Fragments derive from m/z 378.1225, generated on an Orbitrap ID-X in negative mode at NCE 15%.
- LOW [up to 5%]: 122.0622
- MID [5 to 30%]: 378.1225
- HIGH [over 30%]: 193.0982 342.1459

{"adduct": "[M+Cl]-", "formula": "C18H21N3O4", "fragments": "342.1459 C18H20N3O4-; 193.0982 C10H13N2O2-", "smiles": "CCOC(=O)c1cc(NC(=O)Nc2cccc(OC)c2)c(C)nc1C"}
